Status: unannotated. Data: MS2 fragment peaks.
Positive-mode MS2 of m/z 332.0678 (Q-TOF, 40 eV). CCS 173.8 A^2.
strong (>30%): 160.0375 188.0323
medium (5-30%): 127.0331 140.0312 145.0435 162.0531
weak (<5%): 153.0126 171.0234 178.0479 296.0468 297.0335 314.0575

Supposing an [M+H]+ ion, M works out to 332.0678 - 1.0073 = 331.0605 Da.
Candidate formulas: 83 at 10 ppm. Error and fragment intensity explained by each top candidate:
C13H12F3N3O2S +0.9 ppm, 100%
C11H9N9O2S +1.6 ppm, 100%
C10H13F4N3O3S -2.6 ppm, 100%
C9H11FN7O4P +3.3 ppm, 100%
C9H14N7O3PS -3.4 ppm, 100%
Fragment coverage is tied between C13H12F3N3O2S and C11H9N9O2S; the assignment is C13H12F3N3O2S (+0.9 ppm, RDBE 8).
Fragment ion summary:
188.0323 C8H5F3NO+, loss of C5H8N2OS
162.0531 C7H7F3N+, loss of C6H6N2O2S
160.0375 C7H5F3N+, loss of C6H8N2O2S
145.0435 C5H9N2OS+, loss of C8H4F3NO
140.0312 C7H4F2N+, loss of C6H9FN2O2S
The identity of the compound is Cc1ncc(C(F)(F)F)cc1C(=O)Nc1nc(CCO)cs1, formula C13H12F3N3O2S.
